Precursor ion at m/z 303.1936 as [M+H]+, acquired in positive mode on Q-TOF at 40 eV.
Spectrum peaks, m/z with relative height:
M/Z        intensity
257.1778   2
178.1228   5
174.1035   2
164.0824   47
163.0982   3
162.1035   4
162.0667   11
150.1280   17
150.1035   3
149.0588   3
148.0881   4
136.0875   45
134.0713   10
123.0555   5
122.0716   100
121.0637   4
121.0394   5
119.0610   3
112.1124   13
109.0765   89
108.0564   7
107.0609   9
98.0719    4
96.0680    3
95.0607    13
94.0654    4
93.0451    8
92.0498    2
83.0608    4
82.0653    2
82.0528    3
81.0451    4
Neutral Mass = 302.1855
Precursor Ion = C15H23N6O+
Fragments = 164.0824 C8H10N3O+; 162.0667 C8H8N3O+; 121.0637 C8H9O+; 112.1124 C7H14N+; 81.0451 C4H5N2+
Formula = C15H22N6O
Rdbe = 8
Groups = amide, pyrrolidine, pyrazole
Smiles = Cc1c(C(=O)N2CC(C)(C)CC2C)nnn1-c1ccn(C)n1
